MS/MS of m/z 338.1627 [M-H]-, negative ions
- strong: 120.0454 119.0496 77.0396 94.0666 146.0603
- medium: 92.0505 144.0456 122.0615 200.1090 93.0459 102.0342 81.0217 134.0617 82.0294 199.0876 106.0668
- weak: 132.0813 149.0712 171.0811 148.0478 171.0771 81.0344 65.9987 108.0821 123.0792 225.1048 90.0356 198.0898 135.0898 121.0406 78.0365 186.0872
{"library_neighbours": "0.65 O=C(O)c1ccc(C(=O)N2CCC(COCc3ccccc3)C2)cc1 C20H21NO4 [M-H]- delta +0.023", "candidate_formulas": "C15H30FNO2S2 (-0.7 ppm), C9H23FN9O2P (+1.0 ppm), C18H21N5O2 (+1.3 ppm); 33 CHNOPSFCl formulas within 10 ppm", "formula": "C18H21N5O2", "groups": "amide; benzene ring; piperidine; pyrrolidine", "smiles": "C1CC2(CCN(C(=O)c3ccccc3)C2)CCN1C(=O)c1c[nH]nn1", "instrument": "Bruker timsTOF Pro 2", "collision_energy": "60 eV", "ccs": "190.0"}
